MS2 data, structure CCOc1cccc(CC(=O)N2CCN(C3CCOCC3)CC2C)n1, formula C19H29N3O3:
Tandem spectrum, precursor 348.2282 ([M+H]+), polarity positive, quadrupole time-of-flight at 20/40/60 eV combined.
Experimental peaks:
164.0710 100
185.1652 88
348.2287 58
136.0762 37
136.0397 35
108.0448 24
80.0500 23
